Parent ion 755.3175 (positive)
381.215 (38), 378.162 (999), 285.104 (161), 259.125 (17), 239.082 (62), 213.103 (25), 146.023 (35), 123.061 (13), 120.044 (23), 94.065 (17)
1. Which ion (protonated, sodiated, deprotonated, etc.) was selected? [2M+H]+
2. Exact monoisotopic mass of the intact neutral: 377.1540
3. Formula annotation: C22H20FN3O2
4. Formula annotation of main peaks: 378.162 C22H21FN3O2+; 146.023 C8H4NO2+
5. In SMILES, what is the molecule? c1cc(NC(=O)Nc2ccccc2)ccc1C(=O)NCCc1ccccc1F
6. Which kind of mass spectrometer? Bruker timsTOF Pro 2
7. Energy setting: stepped 20/40/60 eV
8. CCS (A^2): 277.0
